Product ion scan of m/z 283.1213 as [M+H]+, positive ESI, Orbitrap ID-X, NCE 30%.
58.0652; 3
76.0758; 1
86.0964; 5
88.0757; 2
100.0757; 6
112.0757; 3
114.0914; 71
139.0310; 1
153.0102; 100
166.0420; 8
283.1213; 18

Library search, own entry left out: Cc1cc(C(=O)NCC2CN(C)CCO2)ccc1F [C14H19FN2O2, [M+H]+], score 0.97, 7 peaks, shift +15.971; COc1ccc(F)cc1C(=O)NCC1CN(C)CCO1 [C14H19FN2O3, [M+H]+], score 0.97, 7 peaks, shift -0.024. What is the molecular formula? C14H19ClN2O2. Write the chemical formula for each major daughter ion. 166.0420 C9H9ClN+, 153.0102 C8H6ClO+, 114.0914 C6H12NO+. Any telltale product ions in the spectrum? 100.0757 = methylene-morpholinium. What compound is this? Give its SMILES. Cc1ccc(C(=O)NCC2CN(C)CCO2)cc1Cl.
